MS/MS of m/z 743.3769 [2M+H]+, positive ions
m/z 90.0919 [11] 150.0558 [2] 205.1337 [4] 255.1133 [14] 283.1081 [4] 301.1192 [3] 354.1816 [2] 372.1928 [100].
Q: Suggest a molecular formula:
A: C20H25N3O4
Q: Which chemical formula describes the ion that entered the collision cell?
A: C40H51N6O8+
Q: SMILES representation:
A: N(C(=O)c1coc(C2CCC2)n1)c1ccc(CC(=O)NC(CC)CO)cc1
Q: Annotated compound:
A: 2-cyclobutyl-N-(4-{[(1-hydroxybutan-2-yl)carbamoyl]methyl}phenyl)-1,3-oxazole-4-carboxamide
Q: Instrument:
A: Bruker timsTOF Pro 2
Q: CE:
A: 20/40/60 eV combined
Q: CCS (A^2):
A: 281.3
